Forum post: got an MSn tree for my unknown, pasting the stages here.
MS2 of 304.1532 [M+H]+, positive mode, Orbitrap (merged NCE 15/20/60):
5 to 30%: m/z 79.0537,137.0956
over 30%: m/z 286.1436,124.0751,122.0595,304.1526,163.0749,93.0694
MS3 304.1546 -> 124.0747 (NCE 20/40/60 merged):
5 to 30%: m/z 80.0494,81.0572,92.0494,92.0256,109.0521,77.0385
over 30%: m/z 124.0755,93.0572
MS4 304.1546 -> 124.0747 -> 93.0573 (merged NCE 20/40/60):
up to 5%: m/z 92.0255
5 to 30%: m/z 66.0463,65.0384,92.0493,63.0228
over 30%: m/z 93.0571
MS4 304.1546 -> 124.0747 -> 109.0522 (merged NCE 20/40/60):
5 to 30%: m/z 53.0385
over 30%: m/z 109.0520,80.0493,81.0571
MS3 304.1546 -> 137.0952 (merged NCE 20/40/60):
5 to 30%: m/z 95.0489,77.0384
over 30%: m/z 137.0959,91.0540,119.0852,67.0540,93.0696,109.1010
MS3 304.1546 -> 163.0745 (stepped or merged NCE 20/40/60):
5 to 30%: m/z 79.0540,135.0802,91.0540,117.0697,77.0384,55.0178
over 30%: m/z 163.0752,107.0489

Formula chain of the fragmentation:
C17H22NO4+ -(C10H12O3)-> C7H10NO+ -(CH3O)-> C6H7N+
C17H22NO4+ -(C10H12O3)-> C7H10NO+ -(CH3)-> C6H7NO+
C17H22NO4+ -(C8H9NO3)-> C9H13O+
C17H22NO4+ -(C7H11NO2)-> C10H11O2+
Formula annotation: C17H21NO4. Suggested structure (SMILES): COc1ccc(NC(=O)C2CC(=O)OC23CCCCC3)cc1.
